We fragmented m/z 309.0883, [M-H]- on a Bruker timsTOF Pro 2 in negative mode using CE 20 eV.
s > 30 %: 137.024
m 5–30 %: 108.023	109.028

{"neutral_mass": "310.0954", "precursor_ion": "C17H13N2O4-", "fragments": "137.024 C7H5O3-; 109.028 C6H5O2-; 108.023 C6H4O2-", "formula": "C17H14N2O4", "rdbe": "12", "groups": "amide; nitrile; benzene ring", "smiles": "N#Cc1cccc(C(=O)NCCOc2ccc3c(c2)OCO3)c1"}
